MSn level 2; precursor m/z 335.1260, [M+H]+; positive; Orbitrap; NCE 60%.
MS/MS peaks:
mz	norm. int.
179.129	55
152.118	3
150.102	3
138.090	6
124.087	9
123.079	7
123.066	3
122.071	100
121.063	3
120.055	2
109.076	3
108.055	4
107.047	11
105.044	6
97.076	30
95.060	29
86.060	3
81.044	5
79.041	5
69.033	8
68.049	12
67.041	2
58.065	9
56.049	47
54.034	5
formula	C16H19ClN4O2
smiles	Cc1c(C=NNC(=O)C(C)(C)Oc2ccc(Cl)cc2)cnn1C
